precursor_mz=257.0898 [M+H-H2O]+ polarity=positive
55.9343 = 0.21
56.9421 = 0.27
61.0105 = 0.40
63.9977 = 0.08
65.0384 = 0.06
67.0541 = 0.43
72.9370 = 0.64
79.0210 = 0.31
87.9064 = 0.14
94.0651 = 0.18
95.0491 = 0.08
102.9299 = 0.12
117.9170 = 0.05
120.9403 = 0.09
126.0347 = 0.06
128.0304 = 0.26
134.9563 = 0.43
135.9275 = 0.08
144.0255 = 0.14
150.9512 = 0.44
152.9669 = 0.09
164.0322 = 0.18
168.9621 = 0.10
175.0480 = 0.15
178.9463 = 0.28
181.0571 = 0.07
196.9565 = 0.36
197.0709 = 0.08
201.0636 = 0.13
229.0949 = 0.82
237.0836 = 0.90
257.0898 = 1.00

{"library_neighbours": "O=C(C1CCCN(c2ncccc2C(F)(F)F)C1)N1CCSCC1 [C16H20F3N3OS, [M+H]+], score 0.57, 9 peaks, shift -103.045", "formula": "C12H13F3N2O2", "fragments": "237.0836 C12H11F2N2O+, 229.0949 C11H12F3N2+, 201.0636 C9H8F3N2+, 175.0480 C7H6F3N2+, 128.0304 C6H4F2N+, 95.0491 C6H7O+, 94.0651 C6H8N+, 67.0541 C5H7+", "smiles": "O=C(O)C1CCCN(c2ncccc2C(F)(F)F)C1", "instrument": "Orbitrap ID-X, MSn scans merged into one pseudo-MS2", "collision_energy": "stepped or merged NCE 20/30/40/60"}
